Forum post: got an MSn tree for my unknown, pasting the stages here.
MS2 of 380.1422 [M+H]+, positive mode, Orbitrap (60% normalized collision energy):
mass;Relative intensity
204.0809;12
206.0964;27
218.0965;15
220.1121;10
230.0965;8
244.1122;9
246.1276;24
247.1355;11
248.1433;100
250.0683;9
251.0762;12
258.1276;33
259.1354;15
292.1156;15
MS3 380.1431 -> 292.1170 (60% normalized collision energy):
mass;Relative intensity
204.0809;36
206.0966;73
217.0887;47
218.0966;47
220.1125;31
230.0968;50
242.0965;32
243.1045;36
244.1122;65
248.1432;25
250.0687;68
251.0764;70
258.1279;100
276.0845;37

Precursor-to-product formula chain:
C21H22N3O2S+ -(C2H4N2O2)-> C19H18NS+
What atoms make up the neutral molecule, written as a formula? C21H21N3O2S
Superclass/class: Phenylpiperidines
Structural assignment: NC1CCCN(c2c(C=C3SC(=O)NC3=O)cccc2-c2ccccc2)C1
